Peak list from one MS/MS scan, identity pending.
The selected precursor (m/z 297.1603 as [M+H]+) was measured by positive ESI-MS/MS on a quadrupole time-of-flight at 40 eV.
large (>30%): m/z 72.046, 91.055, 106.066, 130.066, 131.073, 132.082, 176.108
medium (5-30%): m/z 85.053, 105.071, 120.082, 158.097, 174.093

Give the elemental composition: C18H20N2O2. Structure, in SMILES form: O=C(CN1CCOCC1c1ccccc1)Nc1ccccc1.
